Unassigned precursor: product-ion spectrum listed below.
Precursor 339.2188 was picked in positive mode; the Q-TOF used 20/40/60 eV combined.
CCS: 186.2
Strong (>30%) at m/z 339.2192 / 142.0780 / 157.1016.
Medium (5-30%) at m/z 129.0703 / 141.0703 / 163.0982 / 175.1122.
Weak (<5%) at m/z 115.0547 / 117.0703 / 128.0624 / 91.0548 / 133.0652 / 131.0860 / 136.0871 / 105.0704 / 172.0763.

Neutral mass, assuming [M+H]+: 339.2188 - 1.0073 = 338.2115 Da.
Formula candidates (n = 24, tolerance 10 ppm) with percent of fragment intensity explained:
C17H27FN4O2 -0.8 ppm, 92%
C18H31N2O2P -2.3 ppm, 83%
C20H26N4O +2.5 ppm, 100%
C13H23FN10 +7.1 ppm, 91%
C17H30N4OS -7.4 ppm, 92%
Best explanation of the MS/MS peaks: C20H26N4O (+2.5 ppm, RDBE 10).
Peak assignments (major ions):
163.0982 C8H11N4+, loss of C12H16O
157.1016 C12H13+, loss of C8H14N4O
142.0780 C11H10+, loss of C9H17N4O
141.0703 C11H9+, loss of C9H18N4O
129.0703 C10H9+, loss of C10H18N4O
Record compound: 3-cyclopropyl-7-[2-(2-methylbutan-2-yl)benzoyl]-5H,6H,7H,8H-[1,2,4]triazolo[4,3-a]pyrazine [C20H26N4O] CCC(C)(C)c1ccccc1C(=O)N1CCn2c(nnc2C2CC2)C1
